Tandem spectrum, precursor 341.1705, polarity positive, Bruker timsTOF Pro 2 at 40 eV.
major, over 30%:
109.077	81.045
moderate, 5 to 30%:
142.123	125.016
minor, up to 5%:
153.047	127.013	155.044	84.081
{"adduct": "[M+H]+", "formula": "C15H19F3N6", "smiles": "CCn1cc(CN2CCN(c3nccc(C(F)(F)F)n3)CC2)cn1"}
